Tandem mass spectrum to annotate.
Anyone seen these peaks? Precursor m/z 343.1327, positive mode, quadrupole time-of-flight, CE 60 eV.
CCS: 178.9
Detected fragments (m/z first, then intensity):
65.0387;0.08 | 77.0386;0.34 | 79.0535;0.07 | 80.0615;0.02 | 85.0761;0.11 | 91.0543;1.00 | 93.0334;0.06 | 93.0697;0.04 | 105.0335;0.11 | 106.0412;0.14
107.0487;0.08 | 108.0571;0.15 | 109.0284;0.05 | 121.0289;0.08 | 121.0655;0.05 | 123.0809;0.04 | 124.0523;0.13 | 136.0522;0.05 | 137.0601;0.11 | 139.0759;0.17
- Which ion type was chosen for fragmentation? [M+H]+
- Predicted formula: C15H22N2O5S
- Can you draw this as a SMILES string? COc1cc(S(=O)(=O)N2CCN(C(C)=O)CC2)c(OC)cc1C
